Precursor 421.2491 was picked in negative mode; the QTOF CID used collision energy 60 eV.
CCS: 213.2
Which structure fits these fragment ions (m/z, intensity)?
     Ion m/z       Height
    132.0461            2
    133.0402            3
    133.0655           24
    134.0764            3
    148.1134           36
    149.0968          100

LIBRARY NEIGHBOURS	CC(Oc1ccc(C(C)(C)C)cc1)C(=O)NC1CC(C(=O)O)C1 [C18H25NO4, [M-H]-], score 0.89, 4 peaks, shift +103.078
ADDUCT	[M-H]-
NEUTRAL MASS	422.2569
FORMULA	C26H34N2O3
SMILES	CC(Oc1cccc(C(C)(C)C)c1)C(=O)N1CCC(C(=O)NCc2ccccc2)CC1
NAME	N-benzyl-1-[2-(3-tert-butylphenoxy)propanoyl]piperidine-4-carboxamide
